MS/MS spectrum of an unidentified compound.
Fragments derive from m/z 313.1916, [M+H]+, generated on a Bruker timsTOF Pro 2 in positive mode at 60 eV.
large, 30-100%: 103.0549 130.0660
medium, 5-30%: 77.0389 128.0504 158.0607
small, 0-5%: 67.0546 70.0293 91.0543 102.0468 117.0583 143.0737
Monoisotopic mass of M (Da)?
312.1838
What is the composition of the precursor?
C19H25N2O2+
Formula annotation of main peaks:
158.0607 C10H8NO+; 130.0660 C9H8N+; 77.0389 C6H5+
Can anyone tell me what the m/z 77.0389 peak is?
C6H5+
For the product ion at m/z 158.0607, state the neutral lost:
C9H17NO
Any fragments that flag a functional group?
77.0389 = phenyl
Which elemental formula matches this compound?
C19H24N2O2
RDB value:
9
Which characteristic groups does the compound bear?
amide, benzene ring, indole, morpholine
Which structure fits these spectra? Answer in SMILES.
Cn1ccc2ccc(C(=O)N3CCOCC3CC3CCC3)cc21
Common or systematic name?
6-[3-(cyclobutylmethyl)morpholine-4-carbonyl]-1-methyl-1H-indole
